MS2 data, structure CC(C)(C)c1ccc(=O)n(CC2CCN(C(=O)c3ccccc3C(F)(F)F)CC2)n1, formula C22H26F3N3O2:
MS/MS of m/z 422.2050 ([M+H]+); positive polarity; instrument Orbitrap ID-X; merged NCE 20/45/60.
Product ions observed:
<pre>
57.070(0.04) <C4H9+>
81.070(0.06) <C6H9+>
98.096(0.05) <C6H12N+>
145.026(0.17) <C7H4F3+>
153.102(0.18) <C8H13N2O+>
165.102(0.12) <C9H13N2O+>
173.021(1.00) <C8H4F3O+>
233.165(0.32) <C14H21N2O+>
270.110(0.03) <C14H15F3NO+>
402.198(0.23) <C22H26F2N3O2+>
422.204(0.80) <C22H27F3N3O2+>
</pre>
